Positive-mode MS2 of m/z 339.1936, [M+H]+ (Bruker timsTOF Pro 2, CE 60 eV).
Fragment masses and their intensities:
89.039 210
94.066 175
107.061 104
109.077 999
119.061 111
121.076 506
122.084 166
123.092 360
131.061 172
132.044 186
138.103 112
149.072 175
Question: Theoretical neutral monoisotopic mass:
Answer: 338.1855
Question: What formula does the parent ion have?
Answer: C18H23N6O+
Question: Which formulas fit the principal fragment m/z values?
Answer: 123.092 C7H11N2+; 121.076 C7H9N2+; 109.077 C6H9N2+
Question: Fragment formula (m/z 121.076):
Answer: C7H9N2+
Question: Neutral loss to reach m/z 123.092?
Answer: C11H12N4O
Question: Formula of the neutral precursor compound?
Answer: C18H22N6O
Question: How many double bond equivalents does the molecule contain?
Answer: 11
Question: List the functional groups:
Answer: primary amine; secondary amine; benzene ring; pyrrolidine; pyrazole
Question: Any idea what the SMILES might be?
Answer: o1nc(-c2ccc(CN)cc2)nc1C1CNCC1c1cnn(C)c1C
